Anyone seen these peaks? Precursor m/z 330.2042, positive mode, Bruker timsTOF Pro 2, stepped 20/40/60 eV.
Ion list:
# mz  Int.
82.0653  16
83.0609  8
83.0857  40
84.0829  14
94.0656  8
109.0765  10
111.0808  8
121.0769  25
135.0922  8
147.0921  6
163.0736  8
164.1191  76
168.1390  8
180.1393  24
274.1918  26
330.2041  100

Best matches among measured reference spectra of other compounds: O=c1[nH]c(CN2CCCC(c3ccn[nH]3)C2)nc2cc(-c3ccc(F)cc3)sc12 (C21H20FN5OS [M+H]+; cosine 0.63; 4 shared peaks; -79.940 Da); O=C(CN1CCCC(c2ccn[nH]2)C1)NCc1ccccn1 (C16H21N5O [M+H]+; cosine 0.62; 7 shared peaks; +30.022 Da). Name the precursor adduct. [M+H]+. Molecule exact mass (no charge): 329.1964. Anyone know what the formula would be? C16H23N7O. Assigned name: 2-cyclopentyl-1-(4-{[1,2,3,4]tetrazolo[1,5-b]pyridazin-6-yl}-1,4-diazepan-1-yl)ethan-1-one. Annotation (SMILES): O=C(CC1CCCC1)N1CCCN(c2ccc3nnnn3n2)CC1.
